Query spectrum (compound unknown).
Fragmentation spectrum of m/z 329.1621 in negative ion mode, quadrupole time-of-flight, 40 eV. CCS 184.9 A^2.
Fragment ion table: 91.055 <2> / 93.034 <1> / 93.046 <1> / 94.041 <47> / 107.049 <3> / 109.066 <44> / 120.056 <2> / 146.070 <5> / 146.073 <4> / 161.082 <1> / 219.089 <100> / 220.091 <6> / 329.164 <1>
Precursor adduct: [M-H]-
Neutral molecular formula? C17H22N4O3
What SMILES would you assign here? CCc1cc(C)c(C(=O)NC2CCOCC2Nc2ccncn2)o1
